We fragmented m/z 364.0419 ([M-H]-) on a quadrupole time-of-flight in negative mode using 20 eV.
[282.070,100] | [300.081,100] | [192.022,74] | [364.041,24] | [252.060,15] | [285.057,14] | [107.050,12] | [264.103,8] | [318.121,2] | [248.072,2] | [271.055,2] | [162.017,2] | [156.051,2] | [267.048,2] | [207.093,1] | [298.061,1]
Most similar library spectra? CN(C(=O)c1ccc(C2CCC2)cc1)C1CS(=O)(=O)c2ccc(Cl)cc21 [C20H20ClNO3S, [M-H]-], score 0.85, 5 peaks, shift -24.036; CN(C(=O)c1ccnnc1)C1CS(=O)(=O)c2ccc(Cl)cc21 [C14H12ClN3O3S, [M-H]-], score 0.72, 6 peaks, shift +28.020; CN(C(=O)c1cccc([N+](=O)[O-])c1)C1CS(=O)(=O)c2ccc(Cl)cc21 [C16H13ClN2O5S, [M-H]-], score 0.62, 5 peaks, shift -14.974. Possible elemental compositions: C14H10F2N5O3P (+0.7 ppm), C17H16ClNO4S (+0.9 ppm), C12H19ClF3NO2S2 (-1.7 ppm), C13H12N5O6P (-9.2 ppm); 134 CHNOPSFCl formulas within 10 ppm. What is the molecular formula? C17H16ClNO4S. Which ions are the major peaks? 300.081 C17H15ClNO2-; 285.057 C16H13O3S-; 282.070 C17H13ClNO-; 264.103 C17H14NO2-; 252.060 C16H11ClN-; 192.022 C10H7ClNO-; 107.050 C7H7O-. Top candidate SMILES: COc1cccc(C(=O)N(C)C2CS(=O)(=O)c3ccc(Cl)cc32)c1.
